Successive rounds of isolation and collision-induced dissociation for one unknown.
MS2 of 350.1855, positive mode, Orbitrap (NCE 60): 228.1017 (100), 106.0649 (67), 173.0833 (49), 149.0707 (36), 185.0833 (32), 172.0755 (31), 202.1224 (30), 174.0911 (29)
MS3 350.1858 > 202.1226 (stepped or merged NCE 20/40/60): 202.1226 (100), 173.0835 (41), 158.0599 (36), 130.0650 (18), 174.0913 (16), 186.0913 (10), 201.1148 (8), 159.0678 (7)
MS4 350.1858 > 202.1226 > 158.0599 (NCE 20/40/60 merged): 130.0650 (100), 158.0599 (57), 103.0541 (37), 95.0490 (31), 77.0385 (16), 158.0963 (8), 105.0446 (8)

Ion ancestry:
C21H24N3O2+ -(C8H8N2O)-> C13H16NO+ -(C3H8)-> C10H8NO+
Q: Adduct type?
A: [M+H]+
Q: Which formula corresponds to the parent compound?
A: C21H23N3O2
Q: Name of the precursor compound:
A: 1-ETHYL-4-(4-METHOXYPHENYL)-N-[1-(PYRIDIN-3-YL)ETHYL]-1H-PYRROLE-2-CARBOXAMIDE
Q: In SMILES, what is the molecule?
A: CCn1cc(-c2ccc(OC)cc2)cc1C(=O)NC(C)c1cccnc1
